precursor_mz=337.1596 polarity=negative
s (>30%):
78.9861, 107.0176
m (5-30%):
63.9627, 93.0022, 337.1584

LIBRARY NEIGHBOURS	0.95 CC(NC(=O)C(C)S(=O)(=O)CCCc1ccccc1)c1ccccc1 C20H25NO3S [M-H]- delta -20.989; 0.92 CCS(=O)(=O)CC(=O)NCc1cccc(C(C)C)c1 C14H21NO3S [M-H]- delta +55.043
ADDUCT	[M-H]-
CANDIDATE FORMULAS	C25H22O (-0.6 ppm), C17H26N2O3S (+1.4 ppm), C22H23FO2 (-3.9 ppm); 43 CHNOPSFCl formulas within 10 ppm
FORMULA	C17H26N2O3S
FRAGMENTS	107.0176 C3H7O2S-, 93.0022 C2H5O2S-, 78.9861 CH3O2S-, 63.9627 O2S-
NAME	N-[1-(ethanesulfonyl)propan-2-yl]-4-phenylpiperidine-1-carboxamide
SMILES	c1ccccc1C1CCN(C(=O)NC(C)CS(=O)(=O)CC)CC1
INSTRUMENT	Bruker timsTOF Pro 2
COLLISION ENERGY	stepped 20/40/60 eV
CCS	186.6
